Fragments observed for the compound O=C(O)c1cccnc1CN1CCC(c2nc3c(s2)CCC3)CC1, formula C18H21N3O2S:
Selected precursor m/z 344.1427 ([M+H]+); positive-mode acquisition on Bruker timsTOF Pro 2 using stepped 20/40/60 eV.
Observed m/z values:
344.1431; 1.00 / 178.0689; 0.45 / 96.0810; 0.19 / 221.1108; 0.11 / 192.0845; 0.10 / 300.1529; 0.06
